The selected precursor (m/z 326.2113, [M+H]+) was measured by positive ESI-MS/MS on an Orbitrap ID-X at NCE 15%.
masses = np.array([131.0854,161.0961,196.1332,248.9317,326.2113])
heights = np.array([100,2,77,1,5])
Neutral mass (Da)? 325.2042. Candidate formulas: C21H27NO2 (-0.5 ppm), C16H28ClN5 (+2.2 ppm), C15H33Cl2N3 (-3.5 ppm); 12 CHNOPSFCl formulas within 5 ppm. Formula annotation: C21H27NO2. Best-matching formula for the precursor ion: C21H28NO2+. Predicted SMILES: CCc1ccccc1OCC(O)CNC1CCCc2ccccc21.
